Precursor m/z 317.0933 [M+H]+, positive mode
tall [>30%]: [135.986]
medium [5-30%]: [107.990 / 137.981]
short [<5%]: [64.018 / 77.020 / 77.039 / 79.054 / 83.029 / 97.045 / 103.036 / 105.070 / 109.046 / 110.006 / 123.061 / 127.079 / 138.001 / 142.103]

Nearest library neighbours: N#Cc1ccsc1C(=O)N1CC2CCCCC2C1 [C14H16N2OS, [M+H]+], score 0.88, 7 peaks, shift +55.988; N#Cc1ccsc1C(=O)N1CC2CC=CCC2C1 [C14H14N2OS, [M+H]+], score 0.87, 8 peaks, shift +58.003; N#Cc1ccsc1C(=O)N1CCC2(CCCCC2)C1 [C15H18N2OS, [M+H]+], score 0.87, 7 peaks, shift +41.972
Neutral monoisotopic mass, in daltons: 316.0857
Determine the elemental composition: C14H15F3N2OS
Which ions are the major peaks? 135.986 C6H2NOS+, 107.990 C5H2NS+, 64.018 C4H2N+
Proposed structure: CC1(C)CN(C(=O)c2sccc2C#N)CCC1C(F)(F)F
Instrument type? Bruker timsTOF Pro 2
Collision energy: 60 eV
Collision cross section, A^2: 163.9
